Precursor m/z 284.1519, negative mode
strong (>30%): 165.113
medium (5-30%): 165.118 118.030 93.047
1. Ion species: [M-H]-
2. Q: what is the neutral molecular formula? C15H19N5O
3. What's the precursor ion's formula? C15H18N5O-
4. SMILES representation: CN1CCN(C(=O)Cc2cccnc2)CC1c1ncc[nH]1
5. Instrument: Bruker timsTOF Pro 2
6. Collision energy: 40 eV
7. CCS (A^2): 167.0
